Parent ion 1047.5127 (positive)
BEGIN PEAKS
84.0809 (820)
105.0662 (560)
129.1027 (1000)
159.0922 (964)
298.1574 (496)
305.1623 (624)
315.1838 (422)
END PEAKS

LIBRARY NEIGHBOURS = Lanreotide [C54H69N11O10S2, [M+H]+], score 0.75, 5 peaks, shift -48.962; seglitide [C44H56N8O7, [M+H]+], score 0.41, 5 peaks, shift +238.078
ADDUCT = [M+H]+
FORMULA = C58H66N10O9
PRECURSOR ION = C58H67N10O9+
FRAGMENTS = 159.0922 C10H11N2+, 129.1027 C6H13N2O+, 105.0662 C3H9N2O2+
RDBE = 31
SMILES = NCCCCC1NC(=O)C(Cc2c[nH]c3ccccc23)NC(=O)C(c2ccccc2)NC(=O)C2CC(OC(=O)NCCN)CN2C(=O)C(Cc2ccccc2)NC(=O)C(Cc2ccc(OCc3ccccc3)cc2)NC1=O
NAME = Pasireotide
INSTRUMENT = Orbitrap ID-X
COLLISION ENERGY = NCE 30
